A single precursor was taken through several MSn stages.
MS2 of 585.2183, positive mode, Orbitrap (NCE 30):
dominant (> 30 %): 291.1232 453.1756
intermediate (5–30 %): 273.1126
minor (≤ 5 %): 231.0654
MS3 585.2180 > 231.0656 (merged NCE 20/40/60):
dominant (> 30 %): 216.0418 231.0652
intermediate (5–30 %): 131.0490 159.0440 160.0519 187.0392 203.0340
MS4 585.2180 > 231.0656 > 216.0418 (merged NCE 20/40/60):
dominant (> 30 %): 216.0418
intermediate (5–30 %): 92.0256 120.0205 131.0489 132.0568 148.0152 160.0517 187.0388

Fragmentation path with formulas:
C27H37O14+ -(C14H26O10)-> C13H11O4+ -(CH3)-> C12H8O4+
adduct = [M+H]+
formula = C27H36O14
smiles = c1(=O)cc(C)oc2cc3c(c(OC)c12)CC(C(C)(C)OC1OC(COC2OCC(O)(CO)C2O)C(O)C(O)C1O)O3
